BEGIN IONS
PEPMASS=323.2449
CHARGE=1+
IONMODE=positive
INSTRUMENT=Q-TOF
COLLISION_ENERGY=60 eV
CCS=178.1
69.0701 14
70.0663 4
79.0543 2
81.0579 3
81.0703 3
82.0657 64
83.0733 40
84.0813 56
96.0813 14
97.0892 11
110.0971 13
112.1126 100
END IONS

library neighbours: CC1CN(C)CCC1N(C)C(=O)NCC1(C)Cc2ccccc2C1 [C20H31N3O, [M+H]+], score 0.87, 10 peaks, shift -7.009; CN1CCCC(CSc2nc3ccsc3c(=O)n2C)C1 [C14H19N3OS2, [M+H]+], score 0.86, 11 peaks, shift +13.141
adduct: [M+H]+
candidate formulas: C10H30N10S (+0.2 ppm), C17H30N4O2 (+2.3 ppm), C16H34O6 (+6.5 ppm), C10H27FN10O (+7.1 ppm), C14H34N4O2S (-8.1 ppm); 11 CHNOPSFCl formulas within 10 ppm
formula: C17H30N4O2
smiles: CC1CN(C)CCC1N(C)C(=O)CCc1nc(C(C)(C)C)no1
name: 3-(3-tert-butyl-1,2,4-oxadiazol-5-yl)-N-(1,3-dimethylpiperidin-4-yl)-N-methylpropanamide
